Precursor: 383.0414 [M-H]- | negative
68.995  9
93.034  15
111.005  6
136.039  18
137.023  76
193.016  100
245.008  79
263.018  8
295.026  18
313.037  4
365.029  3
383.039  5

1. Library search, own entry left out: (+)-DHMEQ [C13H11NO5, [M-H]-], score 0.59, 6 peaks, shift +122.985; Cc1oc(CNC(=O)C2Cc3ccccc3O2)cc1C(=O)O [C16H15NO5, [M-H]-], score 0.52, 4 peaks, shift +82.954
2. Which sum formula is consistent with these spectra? C17H12ClF3N2O3
3. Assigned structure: O=C(c1ccccc1O)N1N=C(c2ccc(Cl)cc2)CC1(O)C(F)(F)F
4. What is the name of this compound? [3-(4-chlorophenyl)-5-hydroxy-5-(trifluoromethyl)-4H-pyrazol-1-yl]-(2-hydroxyphenyl)methanone
5. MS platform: Orbitrap ID-X
6. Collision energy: 30% (normalized)
